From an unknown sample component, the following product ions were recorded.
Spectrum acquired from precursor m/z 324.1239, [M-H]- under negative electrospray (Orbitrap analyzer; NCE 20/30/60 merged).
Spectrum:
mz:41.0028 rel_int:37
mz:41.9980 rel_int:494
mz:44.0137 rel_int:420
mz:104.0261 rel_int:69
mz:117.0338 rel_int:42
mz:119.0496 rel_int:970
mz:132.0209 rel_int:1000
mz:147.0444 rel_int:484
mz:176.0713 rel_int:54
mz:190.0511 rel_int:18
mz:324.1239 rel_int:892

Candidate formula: C19H19NO4. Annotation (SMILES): COc1cccc2cc(C(=O)NCCC(O)c3ccccc3)oc12.
